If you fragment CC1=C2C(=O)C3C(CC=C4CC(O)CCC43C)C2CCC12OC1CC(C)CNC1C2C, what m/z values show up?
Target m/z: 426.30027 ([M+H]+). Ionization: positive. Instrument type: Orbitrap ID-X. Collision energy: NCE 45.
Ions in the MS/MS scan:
84.08057:36[C5H10N+] 109.10102:44[C8H13+] 114.09126:65[C6H12NO+] 426.30060:100[C27H40NO3+]
